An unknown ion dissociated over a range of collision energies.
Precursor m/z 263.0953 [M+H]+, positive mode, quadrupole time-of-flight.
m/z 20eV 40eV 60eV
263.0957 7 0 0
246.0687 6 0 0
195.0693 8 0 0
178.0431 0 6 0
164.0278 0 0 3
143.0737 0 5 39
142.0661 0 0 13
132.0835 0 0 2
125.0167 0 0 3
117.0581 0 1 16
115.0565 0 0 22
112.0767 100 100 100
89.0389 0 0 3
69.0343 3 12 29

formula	C14H15ClN2O
smiles	O=C(NCCn1ccc2cc(Cl)ccc21)C1CC1
